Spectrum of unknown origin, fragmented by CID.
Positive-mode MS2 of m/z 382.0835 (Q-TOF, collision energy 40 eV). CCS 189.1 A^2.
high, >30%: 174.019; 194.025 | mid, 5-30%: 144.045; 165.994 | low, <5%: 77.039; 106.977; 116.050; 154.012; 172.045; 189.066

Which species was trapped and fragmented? [M+H]+. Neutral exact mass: 381.0759. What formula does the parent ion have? C17H15F3N3O2S+. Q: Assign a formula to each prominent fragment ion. 194.025 C7H7F3NS+; 174.019 C7H6F2NS+; 144.045 C9H6NO+. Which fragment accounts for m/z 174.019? C7H6F2NS+. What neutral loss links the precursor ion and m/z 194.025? C10H8N2O2. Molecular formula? C17H14F3N3O2S. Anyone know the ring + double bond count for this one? 11. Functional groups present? amide; benzene ring; thiazole; trifluoromethyl. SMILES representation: CCC(NC(=O)c1cc(-c2ccccc2)no1)c1nc(C(F)(F)F)cs1.
